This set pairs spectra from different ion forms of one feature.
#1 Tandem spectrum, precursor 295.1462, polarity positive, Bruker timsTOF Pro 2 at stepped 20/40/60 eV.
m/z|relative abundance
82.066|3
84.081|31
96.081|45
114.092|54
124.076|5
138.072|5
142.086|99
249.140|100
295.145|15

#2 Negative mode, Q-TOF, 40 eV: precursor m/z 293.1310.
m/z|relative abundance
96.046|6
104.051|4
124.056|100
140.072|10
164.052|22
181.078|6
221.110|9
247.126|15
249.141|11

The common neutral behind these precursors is 294.1389 from 295.1462 as [M+H]+; 294.1383 from 293.1310 as [M-H]-.
{"formula": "C15H19FN2O3", "fragments": "from the [M-H]- precursor, 249.141 C14H18FN2O-, 247.126 C14H16FN2O-, 164.052 C9H7FNO-, 140.072 C7H10NO2-, 124.056 C7H7FN-", "smiles": "N1(CC(=O)Nc2ccc(C)cc2F)CCCC1(C)C(=O)O"}
